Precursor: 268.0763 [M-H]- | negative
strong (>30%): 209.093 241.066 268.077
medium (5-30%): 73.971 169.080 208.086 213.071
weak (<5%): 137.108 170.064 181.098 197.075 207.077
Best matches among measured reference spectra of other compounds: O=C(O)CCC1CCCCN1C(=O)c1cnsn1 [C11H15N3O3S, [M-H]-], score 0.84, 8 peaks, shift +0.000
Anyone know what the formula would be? C11H15N3O3S
SMILES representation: O=C(O)CCC1CCCN(C(=O)c2cnsn2)C1
Q: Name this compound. 3-[1-(1,2,5-thiadiazole-3-carbonyl)piperidin-3-yl]propanoic acid
Instrument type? Bruker timsTOF Pro 2
Which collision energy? 20 eV
CCS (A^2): 161.0
